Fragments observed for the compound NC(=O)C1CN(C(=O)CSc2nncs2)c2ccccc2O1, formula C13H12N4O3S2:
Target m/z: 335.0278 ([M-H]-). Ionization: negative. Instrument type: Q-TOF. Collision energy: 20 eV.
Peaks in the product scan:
strong (>30%): 156.953 249.034
medium (5-30%): 134.062 232.010 335.034 134.068 215.047 161.047
CCS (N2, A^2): 171.1
